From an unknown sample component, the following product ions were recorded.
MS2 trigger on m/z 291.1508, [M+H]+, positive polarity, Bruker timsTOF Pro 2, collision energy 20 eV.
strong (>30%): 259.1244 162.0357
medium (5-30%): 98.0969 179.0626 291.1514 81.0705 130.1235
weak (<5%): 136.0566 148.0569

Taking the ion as [M+H]+, the neutral mass is 291.1508 - 1.0073 = 290.1435 Da.
Of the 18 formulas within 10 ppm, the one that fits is C16H19FN2O2 (+1.6 ppm, RDBE 8).
Diagnostic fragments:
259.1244 C15H16FN2O+, loss of methanol (CH4O)
179.0626 C9H8FN2O+, loss of C7H12O
162.0357 C9H5FNO+, loss of C7H15NO
136.0566 C8H7FN+, loss of C8H13NO2
130.1235 C7H16NO+, loss of C9H4FNO
98.0969 C6H12N+, loss of C10H8FNO2
81.0705 C6H9+, loss of C10H11FN2O2
Candidate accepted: COC1CCCCC1NC(=O)c1cc2c(F)cccc2[nH]1, C16H19FN2O2.
